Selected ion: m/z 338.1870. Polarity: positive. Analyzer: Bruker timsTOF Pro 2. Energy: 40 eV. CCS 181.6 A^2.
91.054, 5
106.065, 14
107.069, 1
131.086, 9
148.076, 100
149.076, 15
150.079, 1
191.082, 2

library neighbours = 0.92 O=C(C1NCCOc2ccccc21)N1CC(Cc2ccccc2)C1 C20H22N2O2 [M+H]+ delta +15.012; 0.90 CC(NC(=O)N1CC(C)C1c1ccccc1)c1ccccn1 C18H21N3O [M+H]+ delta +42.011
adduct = [M+H]+
formula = C20H23N3O2
smiles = c1(NC(C)=O)cccc(CNC(=O)N2CC(C)C2c2ccccc2)c1
name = N-[(3-acetamidophenyl)methyl]-3-methyl-2-phenylazetidine-1-carboxamide
